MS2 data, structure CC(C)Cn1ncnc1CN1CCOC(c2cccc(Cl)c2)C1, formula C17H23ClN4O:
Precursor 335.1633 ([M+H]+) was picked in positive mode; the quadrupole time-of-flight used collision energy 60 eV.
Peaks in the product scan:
strong (>30%): 103.055 [C8H7+] 125.016 [C7H6Cl+] 130.065 [C9H8N+] 144.081 [C10H10N+] 180.058 [C10H11ClN+]
medium (5-30%): 128.062 [C10H8+]
